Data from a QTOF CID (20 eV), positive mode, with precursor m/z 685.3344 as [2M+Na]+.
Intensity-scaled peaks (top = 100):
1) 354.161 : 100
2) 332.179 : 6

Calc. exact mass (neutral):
331.1718
Give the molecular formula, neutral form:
C18H25N3OS
What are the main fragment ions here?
354.161 C18H25N3NaOS+
